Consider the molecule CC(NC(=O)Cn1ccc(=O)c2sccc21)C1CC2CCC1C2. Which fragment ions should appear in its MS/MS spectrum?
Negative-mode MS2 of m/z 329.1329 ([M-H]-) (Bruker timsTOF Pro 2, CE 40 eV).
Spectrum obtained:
164.0176, 100 "C8H6NOS-" / 163.0089, 5 "C8H5NOS-" / 150.0018, 22 "C7H4NOS-" / 136.0286, 2
136.0220, 18 "C7H6NS-" / 134.0054, 12 "C7H4NS-" / 132.0466, 3 / 131.0379, 15
109.0132, 3 / 82.9967, 7
